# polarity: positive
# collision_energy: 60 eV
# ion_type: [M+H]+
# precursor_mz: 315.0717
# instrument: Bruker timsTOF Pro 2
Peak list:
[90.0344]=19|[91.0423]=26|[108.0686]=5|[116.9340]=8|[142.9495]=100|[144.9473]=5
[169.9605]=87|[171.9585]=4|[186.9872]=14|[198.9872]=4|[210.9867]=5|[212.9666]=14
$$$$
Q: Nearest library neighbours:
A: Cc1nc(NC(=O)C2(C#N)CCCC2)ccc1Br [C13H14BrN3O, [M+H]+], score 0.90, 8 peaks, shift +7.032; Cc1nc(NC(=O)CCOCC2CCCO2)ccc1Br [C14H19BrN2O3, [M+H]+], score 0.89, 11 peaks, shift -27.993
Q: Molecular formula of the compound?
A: C13H19BrN2O2
Q: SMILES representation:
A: CCC(C)C(OC)C(=O)Nc1ccc(Br)c(C)n1
